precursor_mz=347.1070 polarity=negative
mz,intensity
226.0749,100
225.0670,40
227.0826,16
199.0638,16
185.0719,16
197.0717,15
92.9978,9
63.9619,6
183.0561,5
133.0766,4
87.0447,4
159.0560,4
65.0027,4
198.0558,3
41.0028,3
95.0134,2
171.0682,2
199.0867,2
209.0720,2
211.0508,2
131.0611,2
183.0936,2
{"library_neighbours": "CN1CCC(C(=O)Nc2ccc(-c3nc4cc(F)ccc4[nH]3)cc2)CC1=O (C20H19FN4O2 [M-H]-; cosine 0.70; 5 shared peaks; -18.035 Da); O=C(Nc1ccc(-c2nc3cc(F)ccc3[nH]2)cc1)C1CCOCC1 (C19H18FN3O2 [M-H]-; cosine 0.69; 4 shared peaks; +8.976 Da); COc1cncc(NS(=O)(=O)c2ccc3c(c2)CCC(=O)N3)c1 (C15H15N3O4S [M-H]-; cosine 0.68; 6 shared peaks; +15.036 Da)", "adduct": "[M-H]-", "neutral_mass": "348.1144", "formula": "C17H20N2O4S", "precursor_ion": "C17H19N2O4S-", "smiles": "CC(C)CS(=O)(=O)Nc1ccc2c(c1)N(C(=O)c1ccco1)CC2", "instrument": "Orbitrap ID-X", "collision_energy": "60% (normalized)"}
